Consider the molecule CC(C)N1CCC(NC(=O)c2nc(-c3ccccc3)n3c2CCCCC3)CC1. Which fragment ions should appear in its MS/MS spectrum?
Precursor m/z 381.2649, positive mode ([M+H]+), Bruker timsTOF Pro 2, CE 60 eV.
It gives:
84.0811 5
94.0655 3
104.0508 5
108.0811 4
126.1283 7
157.0769 4
183.0927 3
184.1136 3
185.0719 4
195.0926 5
196.0985 3
197.0719 2
197.1085 8
209.1078 3
211.1237 7
238.1355 3
239.1193 100
Collision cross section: 202.8
